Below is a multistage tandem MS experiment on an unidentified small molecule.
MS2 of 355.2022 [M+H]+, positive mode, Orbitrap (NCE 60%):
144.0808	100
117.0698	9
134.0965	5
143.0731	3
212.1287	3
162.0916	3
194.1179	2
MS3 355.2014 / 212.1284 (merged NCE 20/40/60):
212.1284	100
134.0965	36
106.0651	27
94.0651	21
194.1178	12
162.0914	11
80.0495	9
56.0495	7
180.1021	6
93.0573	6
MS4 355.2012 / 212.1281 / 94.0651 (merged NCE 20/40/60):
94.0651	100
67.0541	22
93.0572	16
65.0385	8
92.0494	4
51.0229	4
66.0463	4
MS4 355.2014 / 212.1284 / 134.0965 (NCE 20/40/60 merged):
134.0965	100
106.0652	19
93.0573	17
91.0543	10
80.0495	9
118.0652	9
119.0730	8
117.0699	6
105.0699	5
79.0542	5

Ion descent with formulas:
C21H27N2O3+, minus C10H9N gives C11H18NO3+, minus C5H10O3 gives C6H8N+
C21H27N2O3+, minus C10H9N gives C11H18NO3+, minus C2H6O3 gives C9H12N+
So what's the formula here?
C21H26N2O3
What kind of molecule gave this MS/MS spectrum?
Alkaloids and derivatives > Yohimbine alkaloids
NP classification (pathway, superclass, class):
Alkaloids; Tryptophan alkaloids; Yohimbine-like alkaloids
Output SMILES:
COC(=O)C1C(O)CCC2CN3CCc4c([nH]c5ccccc45)C3CC21
Most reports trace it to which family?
Apocynaceae
